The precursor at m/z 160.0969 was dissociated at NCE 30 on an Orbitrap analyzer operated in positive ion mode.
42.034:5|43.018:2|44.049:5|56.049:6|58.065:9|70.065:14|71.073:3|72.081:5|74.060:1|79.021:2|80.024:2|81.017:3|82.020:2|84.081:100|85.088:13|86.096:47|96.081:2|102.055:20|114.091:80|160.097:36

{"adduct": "[M+H]+", "neutral_mass": "159.0895", "candidate_formulas": "C7H13NO3 (+0.5 ppm)", "formula": "C7H13NO3", "fragments": "114.091 C6H12NO+, 86.096 C5H12N+, 84.081 C5H10N+", "name": "(2R,6R)-4,6-Dimethylmorpholine-2-carboxylic acid", "smiles": "C1C(C)OC(C(=O)O)CN1C"}
